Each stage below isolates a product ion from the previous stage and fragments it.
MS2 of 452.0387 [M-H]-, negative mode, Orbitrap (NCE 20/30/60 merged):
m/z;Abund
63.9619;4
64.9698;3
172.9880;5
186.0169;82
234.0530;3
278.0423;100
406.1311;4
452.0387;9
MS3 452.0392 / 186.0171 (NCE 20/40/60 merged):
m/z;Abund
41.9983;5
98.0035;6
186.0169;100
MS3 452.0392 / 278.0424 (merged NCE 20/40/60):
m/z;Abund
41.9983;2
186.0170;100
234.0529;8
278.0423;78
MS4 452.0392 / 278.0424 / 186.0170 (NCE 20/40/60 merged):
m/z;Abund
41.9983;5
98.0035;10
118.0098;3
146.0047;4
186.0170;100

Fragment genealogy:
C18H12F6NO4S-, minus C10H9F3O3S gives C8H3F3NO-
What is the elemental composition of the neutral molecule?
C18H13F6NO4S
SMILES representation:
N#Cc1c(Oc2cccc(OS(=O)(=O)CCCC(F)(F)F)c2)cccc1C(F)(F)F
Structure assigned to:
BAY 59-3074
